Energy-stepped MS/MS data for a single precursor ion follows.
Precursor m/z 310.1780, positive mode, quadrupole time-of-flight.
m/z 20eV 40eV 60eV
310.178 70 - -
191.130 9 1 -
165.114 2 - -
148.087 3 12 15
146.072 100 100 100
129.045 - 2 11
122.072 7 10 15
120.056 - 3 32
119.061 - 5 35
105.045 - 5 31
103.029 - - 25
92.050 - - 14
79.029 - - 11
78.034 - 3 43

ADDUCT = [M+H]+
FRAGMENTS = 148.087 C8H10N3+; 146.072 C8H8N3+; 129.045 C8H5N2+; 122.072 C6H8N3+; 120.056 C6H6N3+; 119.061 C7H7N2+; 105.045 C6H5N2+; 103.029 C6H3N2+
FORMULA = C16H19N7
SMILES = N#Cc1cccnc1NCCN1CCN(c2ncccn2)CC1
NAME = 2-({2-[4-(pyrimidin-2-yl)piperazin-1-yl]ethyl}amino)pyridine-3-carbonitrile
